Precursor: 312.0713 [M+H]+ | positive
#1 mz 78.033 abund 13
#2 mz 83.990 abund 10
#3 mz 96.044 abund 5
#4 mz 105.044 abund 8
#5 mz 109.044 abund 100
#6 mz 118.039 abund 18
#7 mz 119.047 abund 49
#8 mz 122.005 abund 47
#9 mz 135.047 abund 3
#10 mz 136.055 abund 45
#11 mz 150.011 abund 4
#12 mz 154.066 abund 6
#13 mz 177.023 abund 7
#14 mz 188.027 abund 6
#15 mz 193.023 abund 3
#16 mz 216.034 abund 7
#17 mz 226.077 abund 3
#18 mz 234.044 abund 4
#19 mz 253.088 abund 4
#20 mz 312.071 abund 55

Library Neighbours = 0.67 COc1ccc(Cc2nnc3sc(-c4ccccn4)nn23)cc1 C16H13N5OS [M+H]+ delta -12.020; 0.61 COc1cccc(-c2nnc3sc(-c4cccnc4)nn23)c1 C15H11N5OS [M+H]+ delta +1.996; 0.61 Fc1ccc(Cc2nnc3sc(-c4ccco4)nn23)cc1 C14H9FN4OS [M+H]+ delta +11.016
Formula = C15H10FN5S
Precursor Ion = C15H11FN5S+
Smiles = Fc1ccccc1Cc1nnc2sc(-c3cccnc3)nn12
Instrument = Orbitrap ID-X
Collision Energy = NCE 45
